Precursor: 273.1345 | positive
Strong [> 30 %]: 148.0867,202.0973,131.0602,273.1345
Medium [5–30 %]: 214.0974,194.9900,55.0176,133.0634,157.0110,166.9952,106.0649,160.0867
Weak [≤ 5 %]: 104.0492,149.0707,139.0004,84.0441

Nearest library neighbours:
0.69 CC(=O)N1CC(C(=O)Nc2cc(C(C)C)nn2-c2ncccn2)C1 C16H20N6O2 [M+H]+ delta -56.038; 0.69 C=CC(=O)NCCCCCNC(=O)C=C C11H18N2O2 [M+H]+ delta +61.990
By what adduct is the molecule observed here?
[M+H]+
So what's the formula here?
C14H16N4O2
Assign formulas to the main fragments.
214.0974 C12H12N3O+, 202.0973 C11H12N3O+, 160.0867 C9H10N3+, 148.0867 C8H10N3+, 133.0634 C7H7N3+, 106.0649 C7H8N+, 104.0492 C7H6N+, 55.0176 C3H3O+
Structure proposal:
CCc1cccnc1-c1noc(C2CN(C(C)=O)C2)n1
State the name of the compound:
1-{3-[3-(3-ethylpyridin-2-yl)-1,2,4-oxadiazol-5-yl]azetidin-1-yl}ethan-1-one
MS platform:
Orbitrap ID-X
Energy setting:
stepped or merged NCE 20/30/60
